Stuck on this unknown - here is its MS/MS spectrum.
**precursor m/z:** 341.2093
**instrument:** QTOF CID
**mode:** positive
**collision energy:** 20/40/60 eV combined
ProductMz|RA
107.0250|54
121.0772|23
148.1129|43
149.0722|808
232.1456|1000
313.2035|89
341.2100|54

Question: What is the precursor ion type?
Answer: [M+H]+
Question: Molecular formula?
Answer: C18H24N6O
Question: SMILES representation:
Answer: O=C(c1cn2c(n1)CCCC2)N1CCCC1Cn1cc(C2CC2)nn1
